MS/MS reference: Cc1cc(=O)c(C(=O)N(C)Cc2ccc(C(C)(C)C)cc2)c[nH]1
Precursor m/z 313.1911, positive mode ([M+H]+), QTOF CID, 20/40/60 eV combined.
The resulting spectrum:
INTENSE (above 30% of base peak): 147.1174 [C11H15+]. MODERATE (5-30%): 105.0704 [C8H9+]	117.0704 [C9H9+]	119.0862 [C9H11+]	132.0939 [C10H12+]	313.1923 [C19H25N2O2+]. FAINT (below 5%): 91.0547 [C7H7+]	104.0623 [C8H8+]	115.0547 [C9H7+]	131.0863 [C10H11+].
Collision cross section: 182.2
